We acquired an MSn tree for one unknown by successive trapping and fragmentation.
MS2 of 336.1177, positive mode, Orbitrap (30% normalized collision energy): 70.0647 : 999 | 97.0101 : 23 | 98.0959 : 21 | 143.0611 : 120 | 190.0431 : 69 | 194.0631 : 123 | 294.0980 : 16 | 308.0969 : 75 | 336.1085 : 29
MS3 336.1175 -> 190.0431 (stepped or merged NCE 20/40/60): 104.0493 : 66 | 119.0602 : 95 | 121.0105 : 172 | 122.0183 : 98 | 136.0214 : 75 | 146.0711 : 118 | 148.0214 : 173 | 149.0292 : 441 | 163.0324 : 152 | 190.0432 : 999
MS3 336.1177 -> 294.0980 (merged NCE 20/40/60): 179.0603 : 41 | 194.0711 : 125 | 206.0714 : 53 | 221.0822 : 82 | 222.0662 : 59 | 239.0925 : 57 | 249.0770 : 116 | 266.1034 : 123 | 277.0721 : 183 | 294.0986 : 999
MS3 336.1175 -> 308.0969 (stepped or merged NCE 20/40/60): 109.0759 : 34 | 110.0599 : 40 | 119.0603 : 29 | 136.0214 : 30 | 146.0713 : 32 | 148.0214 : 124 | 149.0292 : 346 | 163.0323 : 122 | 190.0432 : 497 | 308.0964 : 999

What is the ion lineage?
C16H19FN3O2S+ -(CH2N2)-> C15H17FNO2S+
C16H19FN3O2S+ -(CH2N)-> C15H17FN2O2S+
How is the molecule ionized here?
[M+H]+
Give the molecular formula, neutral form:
C16H18FN3O2S
Structure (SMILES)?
CCc1ncnc(OC2CCN(C(=O)Cc3ccsc3)C2)c1F
